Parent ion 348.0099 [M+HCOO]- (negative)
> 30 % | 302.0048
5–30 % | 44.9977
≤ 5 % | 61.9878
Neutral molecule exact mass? 303.0120
Chemical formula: C12H10BrN5
Annotated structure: N(C)c1ncnc2c1cnn2-c1cccc(Br)c1
MS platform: Orbitrap ID-X
Collision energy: 20% (normalized)
